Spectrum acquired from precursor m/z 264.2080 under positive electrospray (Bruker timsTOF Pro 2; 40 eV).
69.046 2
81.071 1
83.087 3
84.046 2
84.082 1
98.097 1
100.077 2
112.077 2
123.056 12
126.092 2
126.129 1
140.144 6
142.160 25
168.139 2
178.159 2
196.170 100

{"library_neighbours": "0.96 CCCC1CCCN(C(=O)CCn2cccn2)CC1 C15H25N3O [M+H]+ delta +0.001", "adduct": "[M+H]+", "candidate_formulas": "C12H26FN3O2 (-0.7 ppm), C13H30NO2P (-2.6 ppm), C14H30ClNO (-3.3 ppm), C15H25N3O (+3.7 ppm), C12H29N3OS (-9.2 ppm); 6 CHNOPSFCl formulas within 10 ppm", "formula": "C15H25N3O", "fragments": "196.170 C12H22NO+; 142.160 C9H20N+; 140.144 C9H18N+; 123.056 C6H7N2O+; 83.087 C6H11+", "groups": "amide; pyrazole", "smiles": "CC(C)C1CCCN(C(=O)CCn2cccn2)CC1"}
